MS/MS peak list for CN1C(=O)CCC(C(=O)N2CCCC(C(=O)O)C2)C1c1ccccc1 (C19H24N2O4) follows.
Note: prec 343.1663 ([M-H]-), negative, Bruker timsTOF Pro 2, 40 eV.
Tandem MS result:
(180.1035 100) = C10H14NO2-, (138.0923 62) = C8H12NO-, (128.0716 59) = C6H10NO2-, (299.1776 56) = C18H23N2O2-, (112.0399 30) = C5H6NO2-, (131.0864 25) = C10H11-, (242.1551 18) = C16H20NO-, (188.1084 13) = C12H14NO-, (126.0557 12) = C6H8NO2-, (84.0457 10) = C4H6NO-, (214.1239 9) = C14H16NO-, (160.0760 5) = C10H10NO-
